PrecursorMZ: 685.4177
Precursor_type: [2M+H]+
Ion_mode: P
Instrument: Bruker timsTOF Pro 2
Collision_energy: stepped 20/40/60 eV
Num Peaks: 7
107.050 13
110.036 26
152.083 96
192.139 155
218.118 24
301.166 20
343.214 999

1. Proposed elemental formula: C19H26N4O2
2. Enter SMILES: CC(C)n1cc(NC(=O)N2CCCCC2Cc2ccc(O)cc2)cn1
3. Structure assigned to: 2-[(4-hydroxyphenyl)methyl]-N-[1-(propan-2-yl)-1H-pyrazol-4-yl]piperidine-1-carboxamide
